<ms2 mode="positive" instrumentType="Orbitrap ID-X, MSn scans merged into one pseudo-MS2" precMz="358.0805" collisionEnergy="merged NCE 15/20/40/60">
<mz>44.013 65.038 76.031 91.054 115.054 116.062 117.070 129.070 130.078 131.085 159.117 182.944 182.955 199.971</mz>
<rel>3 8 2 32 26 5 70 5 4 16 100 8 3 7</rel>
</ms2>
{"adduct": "[M+H]+", "neutral_mass": "357.0728", "precursor_ion": "C19H21BrNO+", "fragments": "159.117 C12H15+; 117.070 C9H9+; 91.054 C7H7+", "diagnostic_ions": "91.054 = benzyl/tropylium", "formula": "C19H20BrNO", "rdbe": "10", "groups": "amide; benzene ring; aryl bromide", "smiles": "CC(NC(=O)c1ccc(Br)cc1)c1ccc2c(c1)CCCC2"}
